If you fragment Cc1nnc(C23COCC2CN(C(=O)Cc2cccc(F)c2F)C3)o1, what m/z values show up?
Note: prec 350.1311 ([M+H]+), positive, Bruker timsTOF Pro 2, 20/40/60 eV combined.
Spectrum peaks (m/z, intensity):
- 5-30%: 153.0667 / 154.0985
- above 30% of base peak: 127.0361 / 196.1092 / 350.1314
